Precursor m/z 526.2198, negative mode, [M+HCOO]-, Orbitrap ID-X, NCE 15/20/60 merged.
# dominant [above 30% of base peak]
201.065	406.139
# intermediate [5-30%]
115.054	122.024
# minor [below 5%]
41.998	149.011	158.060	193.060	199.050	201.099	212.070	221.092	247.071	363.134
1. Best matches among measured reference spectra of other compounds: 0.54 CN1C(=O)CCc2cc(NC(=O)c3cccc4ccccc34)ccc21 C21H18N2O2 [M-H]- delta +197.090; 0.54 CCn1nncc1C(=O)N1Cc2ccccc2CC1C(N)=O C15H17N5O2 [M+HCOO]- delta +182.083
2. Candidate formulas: C26H31N3O6 (+0.6 ppm), C24H36FN3O2S2 (-3.5 ppm), C19H33F6N3O2S (+3.8 ppm); 100 CHNOPSFCl formulas within 5 ppm
3. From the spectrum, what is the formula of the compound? C26H31N3O6
4. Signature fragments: 41.998 = cyanate
5. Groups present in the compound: amide, carbamate, benzene ring
6. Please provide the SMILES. CC(NC(=O)C1Cc2ccccc2CN1C(=O)OC(C)(C)C)C(=O)Nc1ccc2c(c1)OCCO2
